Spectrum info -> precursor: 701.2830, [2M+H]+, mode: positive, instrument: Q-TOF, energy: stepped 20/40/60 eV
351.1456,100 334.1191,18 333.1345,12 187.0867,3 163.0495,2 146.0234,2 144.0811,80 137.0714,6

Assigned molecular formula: C19H18N4O3. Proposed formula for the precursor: C38H37N8O6+. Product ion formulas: 351.1456 C19H19N4O3+, 334.1191 C19H16N3O3+, 333.1345 C19H17N4O2+, 144.0811 C10H10N+, 137.0714 C7H9N2O+. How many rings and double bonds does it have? 13. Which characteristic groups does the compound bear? amide, benzene ring, indole. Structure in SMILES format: NC(=O)c1ccc(NC(=O)C(=O)NCCc2c[nH]c3ccccc23)cc1.
